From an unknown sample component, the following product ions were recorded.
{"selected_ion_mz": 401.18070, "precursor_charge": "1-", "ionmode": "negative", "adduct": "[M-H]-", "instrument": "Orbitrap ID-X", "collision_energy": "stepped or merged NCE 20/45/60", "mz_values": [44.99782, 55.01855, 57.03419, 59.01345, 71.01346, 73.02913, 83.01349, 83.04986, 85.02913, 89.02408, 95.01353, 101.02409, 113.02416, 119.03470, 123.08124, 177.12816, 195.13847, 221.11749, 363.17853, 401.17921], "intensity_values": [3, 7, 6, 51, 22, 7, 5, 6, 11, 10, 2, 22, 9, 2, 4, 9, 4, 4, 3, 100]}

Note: [M-H]- assumed; M = 401.18070 + 1.0073 = 402.1880 Da.
Searched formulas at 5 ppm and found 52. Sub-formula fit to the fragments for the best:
C19H30O9 -2.5 ppm, 98%
C14H27N8O4P -3.3 ppm, 100%
C15H27ClN8O3 -3.7 ppm, 99%
Rather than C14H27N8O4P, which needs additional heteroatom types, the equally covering C19H30O9 is selected (-2.5 ppm, RDBE 5).
Assign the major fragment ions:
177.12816 C12H17O-, loss of C7H12O8
113.02416 C5H5O3-, loss of C14H24O6; hexuronic-acid or hexose ring fragment
101.02409 C4H5O3-, loss of C15H24O6
89.02408 C3H5O3-, loss of C16H24O6
85.02913 C4H5O2-, loss of C15H24O7
71.01346 C3H3O2-, loss of C16H26O7
59.01345 C2H3O2-, loss of C17H26O7; acetate or sugar cross-ring ion
Suggested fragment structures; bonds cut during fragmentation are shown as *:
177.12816 *C1=CC(=O)CC(C)(C)C1CCC(*)C
113.02416 *CC(=O)C=C(*)C(=O)O
71.01346 *C=C(*)C(=O)O
The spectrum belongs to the C19H30O9 compound OCC1OC(OC(C)CCC2C(C(=O)O)=CC(=O)CC2(C)C)C(O)C(O)C1O.
Predicted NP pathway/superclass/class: Terpenoids > Apocarotenoids > Megastigmanes
